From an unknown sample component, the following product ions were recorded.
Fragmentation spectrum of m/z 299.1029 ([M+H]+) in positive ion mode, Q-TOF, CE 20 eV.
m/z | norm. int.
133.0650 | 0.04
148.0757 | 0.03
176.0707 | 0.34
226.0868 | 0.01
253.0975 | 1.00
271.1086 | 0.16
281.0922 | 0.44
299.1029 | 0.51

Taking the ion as [M+H]+, the neutral mass is 299.1029 - 1.0073 = 298.0956 Da.
Candidate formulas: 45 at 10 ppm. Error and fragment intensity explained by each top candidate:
C8H16ClFN6O3 -0.1 ppm, 100%
C16H14N2O4 +0.9 ppm, 100%
C8H15F5N2O4 +1.4 ppm, 71%
C13H18ClF3O2 +3.0 ppm, 71%
C11H15ClN6O2 +3.8 ppm, 42%
Equal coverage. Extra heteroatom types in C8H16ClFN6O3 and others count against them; C16H14N2O4 stands (+0.9 ppm, RDBE 11).
Observed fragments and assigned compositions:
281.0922 C16H13N2O3+, loss of water (H2O)
271.1086 C15H15N2O3+, loss of carbon monoxide (CO)
253.0975 C15H13N2O2+, loss of formic acid (or H2O + CO) (CH2O2)
176.0707 C10H10NO2+, loss of C6H5NO2
133.0650 C9H9O+, loss of C7H6N2O3
Rough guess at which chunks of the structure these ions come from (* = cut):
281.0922 *C(=O)c1ccc(C(=O)N2CCOc3ccccc3C2)cn1
271.1086 *CN(Cc1ccccc1*)C(=O)c1ccc(C(=O)O)nc1
253.0975 *c1ccc(C(=O)N2CCOc3ccccc3C2)cn1
176.0707 *C(=O)N1CCOc2ccccc2C1
Compound: O=C(O)c1ccc(C(=O)N2CCOc3ccccc3C2)cn1; Formula: C16H14N2O4
